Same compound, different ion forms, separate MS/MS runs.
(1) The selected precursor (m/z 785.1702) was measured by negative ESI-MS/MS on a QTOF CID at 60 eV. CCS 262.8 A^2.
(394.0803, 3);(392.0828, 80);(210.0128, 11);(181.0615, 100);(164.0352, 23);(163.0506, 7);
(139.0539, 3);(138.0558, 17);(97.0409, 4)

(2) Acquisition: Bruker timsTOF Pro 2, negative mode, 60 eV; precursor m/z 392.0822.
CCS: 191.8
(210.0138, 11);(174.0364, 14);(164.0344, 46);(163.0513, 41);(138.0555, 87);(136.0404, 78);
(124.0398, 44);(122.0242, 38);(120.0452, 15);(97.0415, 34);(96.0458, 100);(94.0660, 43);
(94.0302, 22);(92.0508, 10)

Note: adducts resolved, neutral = 393.0887 from 785.1702 as [2M-H]-; 393.0895 from 392.0822 as [M-H]-.
formula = C18H17ClFN3O4
fragments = from the [M-H]- precursor, 164.0344 C8H6NO3-; 138.0555 C7H8NO2-; 136.0404 C7H6NO2-; 124.0398 C6H6NO2-; 96.0458 C5H6NO-
smiles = Cc1cc(O)cc(=O)n1CC(=O)NC1CC(=O)N(c2ccc(Cl)c(F)c2)C1
